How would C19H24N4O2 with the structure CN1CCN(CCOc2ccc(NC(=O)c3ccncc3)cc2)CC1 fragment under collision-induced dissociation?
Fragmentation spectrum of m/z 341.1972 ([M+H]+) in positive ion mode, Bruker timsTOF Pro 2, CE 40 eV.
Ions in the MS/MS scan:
abundant [above 30% of base peak]: 84.081, 98.084, 100.100, 106.029, 127.123, 241.098, 284.140, 341.198
CCS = 180.5
